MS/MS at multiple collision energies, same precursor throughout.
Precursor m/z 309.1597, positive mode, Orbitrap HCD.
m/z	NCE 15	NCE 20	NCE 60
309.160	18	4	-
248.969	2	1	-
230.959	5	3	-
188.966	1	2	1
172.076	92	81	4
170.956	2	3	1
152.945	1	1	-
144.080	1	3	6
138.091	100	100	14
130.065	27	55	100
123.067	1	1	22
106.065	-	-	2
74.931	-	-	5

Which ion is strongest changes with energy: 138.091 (C8H12NO+) at the low end, 130.065 (C9H8N+) at the high end.
ADDUCT: [M+H]+
FRAGMENTS: 172.076 C11H10NO+, 138.091 C8H12NO+, 130.065 C9H8N+, 123.067 C7H9NO+
FORMULA: C19H20N2O2
SMILES: COc1ccc(C)cc1NC(=O)CCc1cccc2[nH]ccc12
NAME: 3-(1H-INDOL-4-YL)-N-(2-METHOXY-5-METHYLPHENYL)PROPANAMIDE
